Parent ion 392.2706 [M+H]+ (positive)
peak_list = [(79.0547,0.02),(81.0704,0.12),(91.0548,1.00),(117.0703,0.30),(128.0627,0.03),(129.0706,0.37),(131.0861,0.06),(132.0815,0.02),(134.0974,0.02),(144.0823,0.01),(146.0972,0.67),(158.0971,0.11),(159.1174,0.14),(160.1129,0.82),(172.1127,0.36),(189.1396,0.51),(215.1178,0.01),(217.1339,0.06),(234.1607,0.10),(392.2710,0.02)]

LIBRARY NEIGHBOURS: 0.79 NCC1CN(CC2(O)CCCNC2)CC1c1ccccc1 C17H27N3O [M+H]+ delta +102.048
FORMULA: C25H33N3O
SMILES: NCC1CN(CC(=O)NC(c2ccccc2)C2CCCC2)CC1c1ccccc1
INSTRUMENT: Bruker timsTOF Pro 2
COLLISION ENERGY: 40 eV
CCS: 206.3
